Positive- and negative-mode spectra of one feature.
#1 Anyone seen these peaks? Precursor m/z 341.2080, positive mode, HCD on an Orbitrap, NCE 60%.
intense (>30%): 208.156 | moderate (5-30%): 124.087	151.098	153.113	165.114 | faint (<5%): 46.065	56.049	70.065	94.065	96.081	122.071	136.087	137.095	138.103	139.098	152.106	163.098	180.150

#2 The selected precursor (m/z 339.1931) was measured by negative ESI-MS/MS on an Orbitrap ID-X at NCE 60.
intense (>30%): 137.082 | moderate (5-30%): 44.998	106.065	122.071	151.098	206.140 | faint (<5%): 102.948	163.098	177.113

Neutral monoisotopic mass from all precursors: 340.2007 from 341.2080 as [M+H]+, 340.2004 from 339.1931 as [M-H]-.
Give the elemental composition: C18H24N6O
What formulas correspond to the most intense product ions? from the [M+H]+ precursor, 208.156 C10H18N5+, 165.114 C8H13N4+, 153.113 C7H13N4+, 151.098 C7H11N4+, 124.087 C6H10N3+
Connectivity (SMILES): Cc1cccc(NC(=O)N2CCN(c3cnnc(N(C)C)c3)CC2)c1
